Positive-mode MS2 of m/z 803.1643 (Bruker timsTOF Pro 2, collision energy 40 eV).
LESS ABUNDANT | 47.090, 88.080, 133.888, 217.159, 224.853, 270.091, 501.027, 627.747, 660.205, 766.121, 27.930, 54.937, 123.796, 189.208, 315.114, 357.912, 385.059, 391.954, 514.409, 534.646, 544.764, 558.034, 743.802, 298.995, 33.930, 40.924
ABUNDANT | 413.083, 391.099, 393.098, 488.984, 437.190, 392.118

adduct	[2M+Na]+
formula	C16H20F2N2O3S2
smiles	CC(C)(C)c1nc2ccc(S(=O)(=O)N3CCOC(C(F)F)C3)cc2s1
